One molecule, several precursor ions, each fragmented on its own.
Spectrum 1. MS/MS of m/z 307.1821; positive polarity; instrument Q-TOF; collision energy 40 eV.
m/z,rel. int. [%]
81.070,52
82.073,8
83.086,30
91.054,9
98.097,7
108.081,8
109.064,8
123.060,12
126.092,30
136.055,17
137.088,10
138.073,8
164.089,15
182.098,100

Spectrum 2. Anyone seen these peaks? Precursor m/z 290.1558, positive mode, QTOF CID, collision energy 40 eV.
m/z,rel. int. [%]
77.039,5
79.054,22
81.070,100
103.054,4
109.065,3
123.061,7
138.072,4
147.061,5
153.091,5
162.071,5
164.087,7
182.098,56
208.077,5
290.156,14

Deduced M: 306.1748 from 307.1821 as [M+H]+; 306.1751 from 290.1558 as [M+H-NH3]+.
1. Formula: C17H23FN2O2
2. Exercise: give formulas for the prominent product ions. from the [M+H-NH3]+ precursor, 182.098 C10H13FNO+, 164.087 C10H11FN+, 123.061 C8H8F+, 81.070 C6H9+, 79.054 C6H7+
3. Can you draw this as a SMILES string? NC1CCCC(C(=O)N2CCOC(c3cccc(F)c3)C2)C1
